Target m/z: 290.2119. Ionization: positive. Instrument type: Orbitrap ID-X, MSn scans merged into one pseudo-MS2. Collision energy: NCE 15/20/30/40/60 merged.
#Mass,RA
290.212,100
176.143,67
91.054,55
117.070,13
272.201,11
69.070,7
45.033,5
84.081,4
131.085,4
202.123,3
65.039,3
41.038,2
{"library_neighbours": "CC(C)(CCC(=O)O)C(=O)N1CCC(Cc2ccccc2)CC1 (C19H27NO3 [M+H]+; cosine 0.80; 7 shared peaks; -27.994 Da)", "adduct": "[M+H]+", "formula": "C18H27NO2", "groups": "amide, alcohol, benzene ring, piperidine", "smiles": "CC(C)C(O)CC(=O)N1CCC(Cc2ccccc2)CC1"}
